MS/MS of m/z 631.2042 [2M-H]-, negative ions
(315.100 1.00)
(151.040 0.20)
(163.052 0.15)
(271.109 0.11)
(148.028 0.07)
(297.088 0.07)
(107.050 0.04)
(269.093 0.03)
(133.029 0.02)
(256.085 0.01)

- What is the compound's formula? C16H16N2O5
- What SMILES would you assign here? Cn1c(=O)oc2cc(NC(=O)C3CC=CCC3C(=O)O)ccc21
- Instrument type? Bruker timsTOF Pro 2
- Energy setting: 20/40/60 eV combined
- Collision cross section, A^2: 234.6
